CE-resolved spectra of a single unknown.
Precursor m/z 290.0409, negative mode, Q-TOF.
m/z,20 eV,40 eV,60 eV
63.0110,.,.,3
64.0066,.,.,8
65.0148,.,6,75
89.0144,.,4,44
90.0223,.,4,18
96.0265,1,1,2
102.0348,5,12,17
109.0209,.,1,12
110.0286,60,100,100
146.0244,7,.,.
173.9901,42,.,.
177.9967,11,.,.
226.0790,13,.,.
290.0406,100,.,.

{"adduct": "[M-H]-", "formula": "C13H10FN3O2S", "smiles": "S(=O)(=O)(Cc1ccc(C#N)cc1)Nc1ccncc1F"}
